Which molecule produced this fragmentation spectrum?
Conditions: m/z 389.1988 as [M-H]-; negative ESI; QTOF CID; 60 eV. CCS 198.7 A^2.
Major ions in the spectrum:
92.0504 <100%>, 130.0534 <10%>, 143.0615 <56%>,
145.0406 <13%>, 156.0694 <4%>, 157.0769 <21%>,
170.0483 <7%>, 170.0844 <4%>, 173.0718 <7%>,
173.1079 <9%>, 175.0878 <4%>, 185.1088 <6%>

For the [M-H]- case the neutral comes to 389.1988 + 1.0073 = 390.2061 Da.
Mass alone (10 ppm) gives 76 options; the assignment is C23H26N4O2, error +1.3 ppm, RDBE 13.
Peak-by-peak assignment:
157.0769 C10H9N2-, loss of C13H16N2O2
145.0406 C8H5N2O-, loss of C15H20N2O
143.0615 C9H7N2-, loss of C14H18N2O2
130.0534 C8H6N2-, loss of C15H19N2O2
92.0504 C6H6N-, loss of C17H19N3O2
Substructure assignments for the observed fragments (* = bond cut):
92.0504 *Nc1ccccc1*
Everything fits CCCCc1nc2ccccc2n1CC(=O)Nc1ccccc1C(=O)NC1CC1, a C23H26N4O2 molecule.
